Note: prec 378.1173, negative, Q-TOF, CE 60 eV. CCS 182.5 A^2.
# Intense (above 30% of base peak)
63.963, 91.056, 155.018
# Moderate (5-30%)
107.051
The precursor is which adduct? [M-H]-
Calculated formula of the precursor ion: C22H20NO3S-
Fragmentation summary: 155.018 C7H7O2S-; 91.056 C7H7-; 63.963 O2S-
Formula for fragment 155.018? C7H7O2S-
Give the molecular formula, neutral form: C22H21NO3S
Rings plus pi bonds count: 13
Please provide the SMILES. O=C(CCS(=O)(=O)c1ccc(C)cc1)Nc1ccccc1-c1ccccc1
What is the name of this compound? N-{[1,1'-biphenyl]-2-yl}-3-(4-methylbenzenesulfonyl)propanamide
